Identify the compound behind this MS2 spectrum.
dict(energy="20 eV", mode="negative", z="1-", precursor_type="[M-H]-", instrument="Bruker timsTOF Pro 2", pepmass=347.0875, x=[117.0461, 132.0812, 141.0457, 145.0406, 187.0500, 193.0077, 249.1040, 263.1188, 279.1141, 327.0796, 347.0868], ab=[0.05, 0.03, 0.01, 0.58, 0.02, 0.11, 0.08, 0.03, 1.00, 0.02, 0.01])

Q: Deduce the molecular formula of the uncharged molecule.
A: C17H17FN2O3S
Q: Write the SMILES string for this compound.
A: N#Cc1ccc(F)c(CS(=O)(=O)NC(CO)Cc2ccccc2)c1
